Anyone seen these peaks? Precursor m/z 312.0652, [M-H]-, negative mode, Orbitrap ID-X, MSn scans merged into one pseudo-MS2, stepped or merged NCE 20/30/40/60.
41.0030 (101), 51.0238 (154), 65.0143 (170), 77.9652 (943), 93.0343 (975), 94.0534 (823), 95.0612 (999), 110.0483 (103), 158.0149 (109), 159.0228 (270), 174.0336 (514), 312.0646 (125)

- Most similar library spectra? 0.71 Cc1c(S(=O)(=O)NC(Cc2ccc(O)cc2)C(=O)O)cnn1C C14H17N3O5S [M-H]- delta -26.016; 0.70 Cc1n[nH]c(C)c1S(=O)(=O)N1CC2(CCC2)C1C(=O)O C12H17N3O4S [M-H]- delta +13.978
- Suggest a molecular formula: C12H15N3O5S
- Identify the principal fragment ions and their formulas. 174.0336 C5H8N3O2S-; 159.0228 C5H7N2O2S-; 158.0149 C5H6N2O2S-; 95.0612 C5H7N2-; 94.0534 C5H6N2-; 93.0343 C6H5O-; 77.9652 NO2S-; 51.0238 C4H3-
- What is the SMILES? Cc1n[nH]c(C)c1S(=O)(=O)NCc1cc(C(=O)O)c(C)o1
